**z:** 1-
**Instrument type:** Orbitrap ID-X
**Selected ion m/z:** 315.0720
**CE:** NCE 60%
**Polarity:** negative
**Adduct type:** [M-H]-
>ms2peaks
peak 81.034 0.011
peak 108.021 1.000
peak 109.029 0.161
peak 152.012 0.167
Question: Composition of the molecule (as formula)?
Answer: C13H16O9
Question: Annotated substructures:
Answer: carboxylic acid, phenol, alcohol, glycoside, benzene ring
Question: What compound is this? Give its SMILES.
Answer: O=C(O)c1cc(OC2OC(CO)C(O)C(O)C2O)ccc1O
